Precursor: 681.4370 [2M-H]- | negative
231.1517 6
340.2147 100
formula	C19H27N5O
smiles	CCc1nc(CN2CCN(C(=O)c3ccc(C(C)C)cc3)CC2)n[nH]1
instrument	Bruker timsTOF Pro 2
collision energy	20/40/60 eV combined
ccs	263.0
